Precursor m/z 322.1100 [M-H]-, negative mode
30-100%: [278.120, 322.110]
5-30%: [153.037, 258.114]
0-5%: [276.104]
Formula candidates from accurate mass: C16H18FNO5 (+1.2 ppm), C14H20F3NO2S (+1.8 ppm), C11H22Cl2F3N3 (+9.2 ppm); 50 CHNOPSFCl formulas within 10 ppm. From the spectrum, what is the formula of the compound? C16H18FNO5. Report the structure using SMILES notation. COC(=O)c1cc(F)cc(C(=O)N2CCCC(C)C2C(=O)O)c1. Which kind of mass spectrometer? Bruker timsTOF Pro 2. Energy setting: 20 eV. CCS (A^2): 175.7.
